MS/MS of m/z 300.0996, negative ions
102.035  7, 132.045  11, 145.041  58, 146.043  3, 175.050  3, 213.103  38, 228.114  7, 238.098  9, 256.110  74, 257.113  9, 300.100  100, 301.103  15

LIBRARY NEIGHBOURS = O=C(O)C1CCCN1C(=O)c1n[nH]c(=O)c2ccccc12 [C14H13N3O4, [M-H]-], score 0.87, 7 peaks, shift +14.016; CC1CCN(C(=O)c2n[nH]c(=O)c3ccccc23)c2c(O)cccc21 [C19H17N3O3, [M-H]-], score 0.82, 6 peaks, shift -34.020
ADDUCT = [M-H]-
FORMULA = C15H15N3O4
PRECURSOR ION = C15H14N3O4-
SMILES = O=C(O)C1CCCCN1C(=O)c1n[nH]c(=O)c2ccccc12
INSTRUMENT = Bruker timsTOF Pro 2
COLLISION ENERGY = stepped 20/40/60 eV
CCS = 169.8
